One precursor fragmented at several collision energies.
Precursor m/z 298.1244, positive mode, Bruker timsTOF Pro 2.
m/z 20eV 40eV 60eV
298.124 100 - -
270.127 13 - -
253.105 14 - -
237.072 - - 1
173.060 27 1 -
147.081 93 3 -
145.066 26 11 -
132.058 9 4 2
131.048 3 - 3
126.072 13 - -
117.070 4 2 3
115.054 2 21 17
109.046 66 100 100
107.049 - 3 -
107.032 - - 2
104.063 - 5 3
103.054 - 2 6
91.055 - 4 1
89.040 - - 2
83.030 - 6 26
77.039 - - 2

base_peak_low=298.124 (C18H17FNO2+); base_peak_high=109.046 (C7H6F+)
What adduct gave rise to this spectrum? [M+H-NH3]+. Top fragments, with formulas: 270.127 C17H17FNO+; 253.105 C17H14FO+; 173.060 C11H9O2+; 126.072 C7H9FN+; 115.054 C9H7+; 109.046 C7H6F+. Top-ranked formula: C18H19FN2O2. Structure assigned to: 1-amino-N-[(3-fluorophenyl)methyl]-4-methoxy-2,3-dihydro-1H-indene-1-carboxamide. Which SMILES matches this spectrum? COc1cccc2c1CCC2(N)C(=O)NCc1cccc(F)c1.
